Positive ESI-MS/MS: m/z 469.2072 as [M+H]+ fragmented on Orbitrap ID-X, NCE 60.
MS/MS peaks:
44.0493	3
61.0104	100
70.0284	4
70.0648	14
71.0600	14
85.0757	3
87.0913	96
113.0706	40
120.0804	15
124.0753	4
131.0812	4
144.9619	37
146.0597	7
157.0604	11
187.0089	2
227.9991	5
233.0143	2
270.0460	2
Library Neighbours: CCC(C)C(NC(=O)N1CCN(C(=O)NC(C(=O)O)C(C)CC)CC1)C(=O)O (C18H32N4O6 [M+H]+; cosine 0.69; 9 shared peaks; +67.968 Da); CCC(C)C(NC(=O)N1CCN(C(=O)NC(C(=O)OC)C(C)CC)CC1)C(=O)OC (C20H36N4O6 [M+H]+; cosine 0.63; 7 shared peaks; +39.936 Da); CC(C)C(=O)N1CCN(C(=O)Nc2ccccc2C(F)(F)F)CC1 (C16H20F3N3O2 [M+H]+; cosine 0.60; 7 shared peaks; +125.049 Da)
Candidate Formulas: C26H33N2O2PS (-0.2 ppm), C19H37ClN4O3S2 (+0.8 ppm), C24H28N4O6 (-2.1 ppm), C17H33F5N4OS2 (-3.6 ppm); 121 CHNOPSFCl formulas within 5 ppm
Formula: C24H28N4O6
